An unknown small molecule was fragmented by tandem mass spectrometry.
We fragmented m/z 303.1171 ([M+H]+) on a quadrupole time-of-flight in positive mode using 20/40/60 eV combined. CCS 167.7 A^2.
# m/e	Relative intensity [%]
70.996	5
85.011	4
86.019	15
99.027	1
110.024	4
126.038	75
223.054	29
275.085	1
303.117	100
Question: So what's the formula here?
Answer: C16H18N2O2S
Question: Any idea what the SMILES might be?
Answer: Cc1nc(CN2C(=O)C3C4C=CC(CC4)C3C2=O)sc1C
